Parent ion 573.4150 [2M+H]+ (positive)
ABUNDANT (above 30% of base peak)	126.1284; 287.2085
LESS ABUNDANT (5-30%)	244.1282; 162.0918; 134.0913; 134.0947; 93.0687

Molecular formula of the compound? C18H26N2O
Looking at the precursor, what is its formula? C36H53N4O2+
Q: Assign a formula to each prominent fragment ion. 162.0918 C10H12NO+, 134.0947 C9H12N+, 126.1284 C8H16N+
Compound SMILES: NC(CC1CCCCC1)C(=O)NC1CC1c1ccccc1
Instrument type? Bruker timsTOF Pro 2
Which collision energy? 40 eV
CCS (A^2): 240.8
